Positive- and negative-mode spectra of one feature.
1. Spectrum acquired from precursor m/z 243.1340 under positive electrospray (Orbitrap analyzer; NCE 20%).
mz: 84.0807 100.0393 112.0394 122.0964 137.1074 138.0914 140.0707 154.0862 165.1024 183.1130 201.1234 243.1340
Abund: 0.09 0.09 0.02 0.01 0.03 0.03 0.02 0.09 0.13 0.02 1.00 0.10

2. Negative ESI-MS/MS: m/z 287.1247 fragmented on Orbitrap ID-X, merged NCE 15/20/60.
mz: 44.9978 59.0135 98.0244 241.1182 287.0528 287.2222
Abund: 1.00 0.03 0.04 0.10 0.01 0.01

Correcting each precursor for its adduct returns 242.1267 from 243.1340 as [M+H]+, 242.1265 from 287.1247 as [M+HCOO]-.
{"formula": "C11H18N2O4", "fragments": "from the [M+H]+ precursor, 201.1234 C9H17N2O3+; 165.1024 C9H13N2O+; 154.0862 C8H12NO2+; 100.0393 C4H6NO2+; 84.0807 C5H10N+", "smiles": "CC(=O)N(O)CCCCCN1C(=O)CCC1=O", "name": "UNII-73HDP58ZFK"}
